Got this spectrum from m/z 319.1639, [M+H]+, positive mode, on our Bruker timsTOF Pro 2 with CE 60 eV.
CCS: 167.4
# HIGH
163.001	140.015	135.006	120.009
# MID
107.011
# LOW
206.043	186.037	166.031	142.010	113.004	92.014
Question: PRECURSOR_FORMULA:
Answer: C15H22F3N2O2+
Question: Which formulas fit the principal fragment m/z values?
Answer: 163.001 C6H2F3O2+, 135.006 C5H2F3O+, 120.009 C6H2NO2+
Question: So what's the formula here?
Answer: C15H21F3N2O2
Question: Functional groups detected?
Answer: amide; tertiary amine; piperidine; furan; trifluoromethyl
Question: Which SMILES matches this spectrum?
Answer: CCC1CCCCN1CCNC(=O)c1ccoc1C(F)(F)F
Question: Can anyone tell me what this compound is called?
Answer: N-[2-(2-ethylpiperidin-1-yl)ethyl]-2-(trifluoromethyl)furan-3-carboxamide
